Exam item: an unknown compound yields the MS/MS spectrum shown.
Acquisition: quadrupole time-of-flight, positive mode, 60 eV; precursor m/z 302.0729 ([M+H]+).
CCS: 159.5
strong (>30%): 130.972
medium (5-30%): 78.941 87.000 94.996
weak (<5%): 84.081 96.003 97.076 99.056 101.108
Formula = C12H16ClN3O2S
Smiles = NC(=O)N1CCCN(C(=O)Cc2ccc(Cl)s2)CC1
